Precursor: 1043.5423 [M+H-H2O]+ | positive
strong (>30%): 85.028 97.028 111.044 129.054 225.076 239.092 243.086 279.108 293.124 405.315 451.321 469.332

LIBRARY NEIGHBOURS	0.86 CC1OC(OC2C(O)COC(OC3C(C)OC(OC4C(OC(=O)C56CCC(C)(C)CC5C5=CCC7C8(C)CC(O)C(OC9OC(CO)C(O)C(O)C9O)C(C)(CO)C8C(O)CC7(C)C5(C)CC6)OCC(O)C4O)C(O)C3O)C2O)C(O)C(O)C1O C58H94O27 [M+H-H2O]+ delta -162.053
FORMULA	C52H84O22
FRAGMENTS	451.321 C30H43O3+, 279.108 C11H19O8+, 111.044 C6H7O2+
CLASS	Triterpenoids
SMILES	CC1OC(OC2C(O)COC(OC3C(C)OC(OC4C(OC(=O)C56CCC(C)(C)CC5C5=CCC7C8(C)CC(O)C(O)C(C)(CO)C8C(O)CC7(C)C5(C)CC6)OCC(O)C4O)C(O)C3O)C2O)C(O)C(O)C1O
INSTRUMENT	Orbitrap ID-X
COLLISION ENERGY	NCE 20%
